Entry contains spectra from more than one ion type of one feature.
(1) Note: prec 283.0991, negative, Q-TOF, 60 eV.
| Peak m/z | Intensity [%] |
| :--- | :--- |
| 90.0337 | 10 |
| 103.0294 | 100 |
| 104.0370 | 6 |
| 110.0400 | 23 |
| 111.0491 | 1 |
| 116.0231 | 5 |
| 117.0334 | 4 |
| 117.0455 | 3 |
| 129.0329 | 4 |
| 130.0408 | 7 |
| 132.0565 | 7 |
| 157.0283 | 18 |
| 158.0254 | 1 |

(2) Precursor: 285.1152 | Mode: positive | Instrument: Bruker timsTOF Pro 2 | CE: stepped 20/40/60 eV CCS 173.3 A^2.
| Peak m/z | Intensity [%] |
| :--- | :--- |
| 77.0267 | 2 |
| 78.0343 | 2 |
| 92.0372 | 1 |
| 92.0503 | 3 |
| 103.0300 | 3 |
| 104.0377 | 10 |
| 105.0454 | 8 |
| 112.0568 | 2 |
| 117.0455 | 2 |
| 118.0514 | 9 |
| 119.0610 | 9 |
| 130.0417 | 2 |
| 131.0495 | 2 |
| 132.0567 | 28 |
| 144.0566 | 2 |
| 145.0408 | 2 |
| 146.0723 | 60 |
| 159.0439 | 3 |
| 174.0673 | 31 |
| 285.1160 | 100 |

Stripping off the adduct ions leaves 284.1064 from 283.0991 as [M-H]-; 284.1079 from 285.1152 as [M+H]+.
1. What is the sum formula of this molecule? C15H13FN4O
2. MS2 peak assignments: from the [M+H]+ precursor, 174.0673 C9H8N3O+, 118.0514 C7H6N2+
3. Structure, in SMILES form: CN(CC(=O)Nc1cccc(F)c1)c1ccc(C#N)nc1
4. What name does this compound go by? 2-[(6-cyanopyridin-3-yl)(methyl)amino]-N-(3-fluorophenyl)acetamide
